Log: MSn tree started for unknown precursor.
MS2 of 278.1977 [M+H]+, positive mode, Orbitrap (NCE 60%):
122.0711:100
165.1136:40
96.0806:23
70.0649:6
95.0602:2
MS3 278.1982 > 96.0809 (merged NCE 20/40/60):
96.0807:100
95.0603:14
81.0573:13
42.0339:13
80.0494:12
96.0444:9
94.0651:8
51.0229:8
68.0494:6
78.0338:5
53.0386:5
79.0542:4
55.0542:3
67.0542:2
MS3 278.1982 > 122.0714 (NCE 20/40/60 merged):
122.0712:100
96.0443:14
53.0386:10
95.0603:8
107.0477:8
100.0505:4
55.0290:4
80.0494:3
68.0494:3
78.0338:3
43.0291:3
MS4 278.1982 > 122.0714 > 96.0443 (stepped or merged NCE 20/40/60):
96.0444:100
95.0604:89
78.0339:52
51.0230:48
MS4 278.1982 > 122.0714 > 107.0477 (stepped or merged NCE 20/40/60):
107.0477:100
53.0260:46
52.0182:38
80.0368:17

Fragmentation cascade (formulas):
C14H24N5O+ -(C8H14N4O)-> C6H10N+
C14H24N5O+ -(C8H16N2O)-> C6H8N3+ -(CH3)-> C5H5N3+
FORMULA: C14H23N5O
SMILES: O=C(CN1CCC(c2ncn[nH]2)CC1)N1CCCCC1
